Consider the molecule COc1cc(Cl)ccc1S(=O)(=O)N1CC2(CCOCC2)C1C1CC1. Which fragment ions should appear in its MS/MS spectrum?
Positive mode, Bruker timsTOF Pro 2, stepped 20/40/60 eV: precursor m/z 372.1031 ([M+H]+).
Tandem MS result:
+++, above 30% of base peak: 233.9991 [C8H9ClNO3S+], 204.9726 [C7H6ClO3S+], 111.0000 [C6H4Cl+], 77.0387 [C6H5+]
++, 5-30%: 372.1025 [C17H23ClNO4S+], 157.0056
Ion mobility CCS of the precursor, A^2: 180.7
